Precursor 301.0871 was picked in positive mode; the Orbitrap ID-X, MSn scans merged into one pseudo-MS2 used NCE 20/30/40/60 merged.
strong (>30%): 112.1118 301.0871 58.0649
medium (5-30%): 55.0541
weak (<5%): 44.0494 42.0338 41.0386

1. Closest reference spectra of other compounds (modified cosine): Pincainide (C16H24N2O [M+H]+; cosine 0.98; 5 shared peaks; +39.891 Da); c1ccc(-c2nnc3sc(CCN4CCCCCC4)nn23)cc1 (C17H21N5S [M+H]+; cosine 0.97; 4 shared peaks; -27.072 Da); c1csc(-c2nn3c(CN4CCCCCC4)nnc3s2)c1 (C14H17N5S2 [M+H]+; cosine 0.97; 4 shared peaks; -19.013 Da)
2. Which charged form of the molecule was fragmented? [M+H]+
3. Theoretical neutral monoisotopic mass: 300.0796
4. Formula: C14H18Cl2N2O
5. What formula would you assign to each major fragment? 112.1118 C7H14N+; 58.0649 C3H8N+; 55.0541 C4H7+
6. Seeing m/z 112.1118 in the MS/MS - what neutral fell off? C7H5Cl2NO
7. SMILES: C1CCCN(CC(=O)Nc2cc(Cl)cc(Cl)c2)CC1
